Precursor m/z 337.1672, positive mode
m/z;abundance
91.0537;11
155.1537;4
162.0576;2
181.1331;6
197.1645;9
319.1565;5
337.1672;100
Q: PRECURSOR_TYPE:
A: [M+H]+
Q: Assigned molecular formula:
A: C18H25ClN2O2
Q: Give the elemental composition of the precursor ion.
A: C18H26ClN2O2+
Q: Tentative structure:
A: CN1CCCC1C1CCCN1C(=O)CC(O)c1ccc(Cl)cc1
Q: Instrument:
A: Orbitrap ID-X
Q: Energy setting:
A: NCE 20
